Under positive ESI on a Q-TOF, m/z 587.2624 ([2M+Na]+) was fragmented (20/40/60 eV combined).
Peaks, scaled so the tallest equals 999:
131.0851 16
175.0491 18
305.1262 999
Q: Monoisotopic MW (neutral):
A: 282.1368
Q: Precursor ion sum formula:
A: C34H36N4NaO4+
Q: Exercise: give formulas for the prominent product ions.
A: 305.1262 C17H18N2NaO2+
Q: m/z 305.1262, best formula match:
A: C17H18N2NaO2+
Q: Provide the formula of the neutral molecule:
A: C17H18N2O2
Q: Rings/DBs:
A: 10
Q: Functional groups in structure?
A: amide, benzene ring
Q: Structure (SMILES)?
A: O=C(NC1(c2ccccc2)CCC1)c1cc(C2CC2)on1
